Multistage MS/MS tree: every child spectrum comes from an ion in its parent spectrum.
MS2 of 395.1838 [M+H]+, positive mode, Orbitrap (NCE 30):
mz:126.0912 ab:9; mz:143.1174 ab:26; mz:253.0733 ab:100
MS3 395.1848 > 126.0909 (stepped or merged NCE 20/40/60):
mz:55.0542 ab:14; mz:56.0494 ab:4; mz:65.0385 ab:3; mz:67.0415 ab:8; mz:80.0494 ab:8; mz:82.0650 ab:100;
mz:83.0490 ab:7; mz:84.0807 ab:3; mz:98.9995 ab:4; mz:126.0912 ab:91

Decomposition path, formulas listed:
C19H28ClN4O3+ -(C12H16ClN3O2)-> C7H12NO+
FORMULA	C19H27ClN4O3
SMILES	COc1ccc(Cl)cc1N1CCC(NC(=O)N2CCC(CC(N)=O)CC2)C1
